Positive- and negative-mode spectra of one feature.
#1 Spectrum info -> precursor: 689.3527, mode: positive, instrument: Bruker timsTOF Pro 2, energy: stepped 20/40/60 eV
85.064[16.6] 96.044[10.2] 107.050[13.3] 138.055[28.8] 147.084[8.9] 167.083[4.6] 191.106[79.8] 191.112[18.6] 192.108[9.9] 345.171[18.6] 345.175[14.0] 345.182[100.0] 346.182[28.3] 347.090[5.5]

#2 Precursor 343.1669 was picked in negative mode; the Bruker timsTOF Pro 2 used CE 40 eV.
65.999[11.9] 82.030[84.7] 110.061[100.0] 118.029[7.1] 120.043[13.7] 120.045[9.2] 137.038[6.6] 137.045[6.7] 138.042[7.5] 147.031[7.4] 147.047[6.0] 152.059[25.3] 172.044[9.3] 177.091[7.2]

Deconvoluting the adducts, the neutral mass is 344.1727 from 689.3527 as [2M+H]+; 344.1742 from 343.1669 as [M-H]-.
1. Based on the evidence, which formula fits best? C19H24N2O4
2. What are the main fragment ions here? from the [2M+H]+ precursor, 345.182 C19H25N2O4+, 191.106 C12H15O2+, 138.055 C7H8NO2+, 107.050 C7H7O+, 85.064 C5H9O+
3. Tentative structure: CCc1noc(C)c1C(=O)NCc1ccc(OCC2CCCO2)cc1
